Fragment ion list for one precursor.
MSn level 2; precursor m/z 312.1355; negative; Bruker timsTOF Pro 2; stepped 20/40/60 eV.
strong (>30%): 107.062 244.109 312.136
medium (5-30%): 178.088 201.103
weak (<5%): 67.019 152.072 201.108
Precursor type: [M-H]-. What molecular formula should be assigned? C17H19N3O3. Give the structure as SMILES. N1(C(=O)c2ccco2)CCCCC1C(=O)Nc1ccnc(C)c1.
